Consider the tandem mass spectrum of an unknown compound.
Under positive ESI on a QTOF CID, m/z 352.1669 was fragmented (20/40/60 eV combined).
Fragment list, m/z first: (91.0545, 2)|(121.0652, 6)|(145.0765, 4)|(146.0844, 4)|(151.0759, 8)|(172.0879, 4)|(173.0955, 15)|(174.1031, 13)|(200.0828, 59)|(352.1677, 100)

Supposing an [M+H]+ ion, M works out to 352.1669 - 1.0073 = 351.1596 Da.
Within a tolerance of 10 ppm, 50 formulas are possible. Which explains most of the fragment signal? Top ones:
C17H22FN3O4 +0.5 ppm, 100%
C18H26NO4P -0.9 ppm, 100%
C19H26ClNO3 -1.4 ppm, 100%
C20H21N3O3 +3.8 ppm, 100%
Equal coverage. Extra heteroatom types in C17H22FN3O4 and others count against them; C20H21N3O3 stands (+3.8 ppm, RDBE 12).
Going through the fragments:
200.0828 C11H10N3O+, loss of C9H12O2
174.1031 C10H12N3+, loss of C10H10O3
172.0879 C10H10N3+, loss of C10H12O3
151.0759 C9H11O2+, loss of C11H11N3O
145.0765 C9H9N2+, loss of C11H13NO3
121.0652 C8H9O+, loss of C12H13N3O2; methoxybenzyl
For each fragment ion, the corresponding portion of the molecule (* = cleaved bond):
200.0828 *C(=O)Nc1cccc(-c2nccn2C)c1
174.1031 *Nc1cccc(-c2nccn2C)c1
172.0879 *Nc1cccc(-c2nccn2C)c1
151.0759 *Cc1ccc(OC)cc1OC
Conclusion: 2-(2,4-dimethoxyphenyl)-N-[3-(1-methyl-1H-imidazol-2-yl)phenyl]acetamide, C20H21N3O3, N(C(=O)Cc1ccc(OC)cc1OC)c1cccc(-c2nccn2C)c1.
